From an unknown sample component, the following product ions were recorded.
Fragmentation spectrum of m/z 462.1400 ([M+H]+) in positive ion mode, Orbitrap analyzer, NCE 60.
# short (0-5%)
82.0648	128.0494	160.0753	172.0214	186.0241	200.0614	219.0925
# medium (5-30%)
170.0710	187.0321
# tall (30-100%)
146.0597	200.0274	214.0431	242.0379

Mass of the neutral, [M+H]+ basis: 462.1400 - 1.0073 = 461.1327 Da
Against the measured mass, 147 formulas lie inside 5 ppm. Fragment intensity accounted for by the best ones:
C18H20ClN9O4 +0.1 ppm, 100%
C17H20N9O5P +0.5 ppm, 100%
C18H19F4N5O5 +1.1 ppm, 100%
C24H20FN5O2S +1.2 ppm, 100%
Equally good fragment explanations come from C24H20FN5O2S and C18H20ClN9O4. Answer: C24H20FN5O2S, with +1.2 ppm error and RDBE 17.
Main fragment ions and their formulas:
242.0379 C12H8N3OS+, loss of C12H13FN2O
214.0431 C11H8N3S+, loss of C13H13FN2O2
200.0274 C10H6N3S+, loss of C14H15FN2O2
170.0710 C10H8N3+, loss of C14H13FN2O2S
146.0597 C9H8NO+, loss of C15H13FN4OS
128.0494 C9H6N+, loss of C15H15FN4O2S
Answer: C24H20FN5O2S, O=C(CSc1nnc2ccc3ccccc3n12)N1CCC(c2noc3ccc(F)cc23)CC1
